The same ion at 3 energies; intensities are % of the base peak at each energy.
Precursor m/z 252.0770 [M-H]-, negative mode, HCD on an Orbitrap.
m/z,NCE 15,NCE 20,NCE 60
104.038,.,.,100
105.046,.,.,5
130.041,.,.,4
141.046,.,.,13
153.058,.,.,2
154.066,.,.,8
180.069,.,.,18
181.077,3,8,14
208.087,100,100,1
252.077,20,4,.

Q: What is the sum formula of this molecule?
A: C14H11N3O2
Q: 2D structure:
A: O=C(O)c1c[nH]cc1-c1cnn(-c2ccccc2)c1
